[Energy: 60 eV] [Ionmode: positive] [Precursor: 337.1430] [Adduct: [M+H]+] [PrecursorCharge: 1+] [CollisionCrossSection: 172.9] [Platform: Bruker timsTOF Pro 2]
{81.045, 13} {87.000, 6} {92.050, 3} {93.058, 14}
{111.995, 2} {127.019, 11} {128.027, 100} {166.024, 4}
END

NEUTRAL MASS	336.1353
CANDIDATE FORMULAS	C9H21ClN10S (-0.8 ppm), C16H21ClN4O2 (+1.2 ppm), C8H19F3N6O5 (-3.5 ppm); 63 CHNOPSFCl formulas within 10 ppm
FORMULA	C16H21ClN4O2
FRAGMENTS	128.027 C6H7ClN+, 93.058 C6H7N+, 81.045 C4H5N2+
SMILES	CN(Cc1cc(Cl)cn1C)C(=O)C1CCCOC1c1cn[nH]c1
NAME	(2R,3R)-N-[(4-chloro-1-methyl-1H-pyrrol-2-yl)methyl]-N-methyl-2-(1H-pyrazol-4-yl)oxane-3-carboxamide
